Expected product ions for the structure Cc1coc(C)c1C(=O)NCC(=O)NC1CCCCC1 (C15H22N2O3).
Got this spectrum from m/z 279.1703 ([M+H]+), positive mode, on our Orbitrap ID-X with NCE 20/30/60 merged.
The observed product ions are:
intense, >30%: 100.112 [C6H14N+]	123.044 [C7H7O2+] | moderate, 5-30%: 67.054 [C5H7+]	180.066 [C9H10NO3+] | faint, <5%: 43.018 [C2H3O+]	53.038 [C4H5+]	55.054 [C4H7+]	65.038 [C5H5+]	83.085 [C6H11+]
